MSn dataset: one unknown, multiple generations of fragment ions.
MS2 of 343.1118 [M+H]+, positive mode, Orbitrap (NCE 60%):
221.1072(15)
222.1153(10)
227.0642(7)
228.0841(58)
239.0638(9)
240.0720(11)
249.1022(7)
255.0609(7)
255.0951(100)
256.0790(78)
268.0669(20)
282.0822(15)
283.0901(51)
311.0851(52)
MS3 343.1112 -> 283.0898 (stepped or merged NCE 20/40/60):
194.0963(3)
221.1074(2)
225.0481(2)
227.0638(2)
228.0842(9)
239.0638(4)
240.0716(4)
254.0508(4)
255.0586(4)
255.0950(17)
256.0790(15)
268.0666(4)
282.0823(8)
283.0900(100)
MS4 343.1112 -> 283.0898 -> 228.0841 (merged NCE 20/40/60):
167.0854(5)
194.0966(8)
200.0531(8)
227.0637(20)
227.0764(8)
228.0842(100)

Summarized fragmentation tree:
C18H19N2O3S+ -(C2H4O2)-> C16H15N2OS+ -(C2HNO)-> C14H14NS+
formula: C18H18N2O3S
smiles: C1CCc2nc3sc(C(=O)OC)c(N)c3c(-c3ccc(C)o3)c2C1
